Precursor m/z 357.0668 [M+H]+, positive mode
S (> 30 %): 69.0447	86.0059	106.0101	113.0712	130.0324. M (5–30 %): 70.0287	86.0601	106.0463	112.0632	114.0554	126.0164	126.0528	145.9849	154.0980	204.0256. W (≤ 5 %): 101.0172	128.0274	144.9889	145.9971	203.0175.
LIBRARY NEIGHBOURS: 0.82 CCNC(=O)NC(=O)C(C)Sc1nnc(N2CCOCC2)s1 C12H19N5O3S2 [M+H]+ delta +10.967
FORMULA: C11H15F3N4O2S2
FRAGMENTS: 106.0101 C3H2F2NO+, 86.0059 C3H4NS+, 70.0287 C3H4NO+
SMILES: CC(Sc1nnc(N2CCOCC2)s1)C(=O)NCC(F)(F)F
INSTRUMENT: Bruker timsTOF Pro 2
COLLISION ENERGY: 60 eV
CCS: 177.1
